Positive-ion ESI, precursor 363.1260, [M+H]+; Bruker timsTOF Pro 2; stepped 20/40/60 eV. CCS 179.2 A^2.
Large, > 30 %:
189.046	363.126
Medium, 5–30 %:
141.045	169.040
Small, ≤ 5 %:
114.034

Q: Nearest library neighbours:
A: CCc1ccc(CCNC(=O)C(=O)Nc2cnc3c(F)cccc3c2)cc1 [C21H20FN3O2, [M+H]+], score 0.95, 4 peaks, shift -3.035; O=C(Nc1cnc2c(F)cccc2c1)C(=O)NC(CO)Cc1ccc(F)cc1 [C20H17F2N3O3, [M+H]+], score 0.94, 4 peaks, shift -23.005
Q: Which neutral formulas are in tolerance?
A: C20H15FN4O2 (+2.3 ppm), C14H22F4O4S (+3.4 ppm), C9H21ClF2N8OS (-7.8 ppm), C18H25Cl2FO2 (-7.8 ppm), C16H11FN10 (+9.7 ppm); 112 CHNOPSFCl formulas within 10 ppm
Q: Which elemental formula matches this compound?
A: C20H15FN4O2
Q: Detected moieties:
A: amide; nitrile; benzene ring; pyridine; aryl fluoride
Q: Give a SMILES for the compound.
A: N#Cc1ccc(CCNC(=O)C(=O)Nc2cnc3c(F)cccc3c2)cc1
